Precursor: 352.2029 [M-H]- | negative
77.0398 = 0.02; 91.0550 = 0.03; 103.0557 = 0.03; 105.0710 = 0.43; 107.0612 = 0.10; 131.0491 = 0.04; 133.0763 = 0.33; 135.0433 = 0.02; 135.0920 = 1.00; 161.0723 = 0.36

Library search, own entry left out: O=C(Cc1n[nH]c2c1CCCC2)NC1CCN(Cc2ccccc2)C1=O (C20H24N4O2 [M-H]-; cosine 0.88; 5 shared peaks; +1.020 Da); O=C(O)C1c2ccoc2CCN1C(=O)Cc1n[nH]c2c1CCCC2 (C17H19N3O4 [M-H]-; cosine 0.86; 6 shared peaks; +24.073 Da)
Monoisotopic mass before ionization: 353.2103
Possible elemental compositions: C21H27N3O2 (-0.4 ppm), C14H27N9S (-2.4 ppm), C14H24FN9O (+3.9 ppm), C13H28FN5O5 (+7.7 ppm), C16H33FNO4P (-8.3 ppm); 30 CHNOPSFCl formulas within 10 ppm
Which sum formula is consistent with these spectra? C21H27N3O2
Q: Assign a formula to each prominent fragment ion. 161.0723 C9H9N2O-; 135.0920 C8H11N2-; 105.0710 C8H9-
Propose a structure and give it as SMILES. O=C(Cc1n[nH]c2c1CCCC2)N1CCOC(CCc2ccccc2)C1
Which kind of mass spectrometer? Bruker timsTOF Pro 2
CE: 60 eV
CCS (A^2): 186.6
